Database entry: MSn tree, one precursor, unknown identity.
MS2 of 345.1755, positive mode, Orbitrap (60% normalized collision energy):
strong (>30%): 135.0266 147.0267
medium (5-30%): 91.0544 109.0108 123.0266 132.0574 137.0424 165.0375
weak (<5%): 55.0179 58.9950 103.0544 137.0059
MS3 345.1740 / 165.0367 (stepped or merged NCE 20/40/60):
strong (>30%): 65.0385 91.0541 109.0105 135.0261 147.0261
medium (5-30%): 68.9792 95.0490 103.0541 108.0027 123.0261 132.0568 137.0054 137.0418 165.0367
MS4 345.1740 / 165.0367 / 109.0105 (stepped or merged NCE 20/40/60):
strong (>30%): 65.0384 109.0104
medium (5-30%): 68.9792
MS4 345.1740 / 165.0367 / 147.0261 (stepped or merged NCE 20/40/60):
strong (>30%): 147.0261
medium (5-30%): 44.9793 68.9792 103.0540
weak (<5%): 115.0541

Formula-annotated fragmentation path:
C18H25N4OS+, minus C9H16N4 gives C9H9OS+, minus C3H4O gives C6H5S+
C18H25N4OS+, minus C9H16N4 gives C9H9OS+, minus H2O gives C9H7S+
In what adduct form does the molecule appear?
[M+H]+
Determine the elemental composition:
C18H24N4OS
Output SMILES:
CCSc1ccccc1C(=O)N1CCN(c2nccn2CC)CC1
